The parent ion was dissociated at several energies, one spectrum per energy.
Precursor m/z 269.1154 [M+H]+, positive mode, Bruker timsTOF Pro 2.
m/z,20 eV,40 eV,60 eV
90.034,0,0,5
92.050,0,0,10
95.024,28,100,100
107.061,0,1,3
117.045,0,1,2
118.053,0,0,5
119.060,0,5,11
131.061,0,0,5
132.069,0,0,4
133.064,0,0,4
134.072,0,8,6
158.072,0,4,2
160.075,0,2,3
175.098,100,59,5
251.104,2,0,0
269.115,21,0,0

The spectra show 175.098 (C9H11N4+) as the strongest signal at low energy, with 95.024 (C4H3N2O+) taking its place at high energy.
{"fragments": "175.098 C9H11N4+; 95.024 C4H3N2O+; 92.050 C6H6N+", "formula": "C13H12N6O", "smiles": "Cn1cnc(-c2cccc(NC(=O)c3cc[nH]n3)c2)n1", "name": "N-[3-(1-methyl-1H-1,2,4-triazol-3-yl)phenyl]-1H-pyrazole-3-carboxamide"}
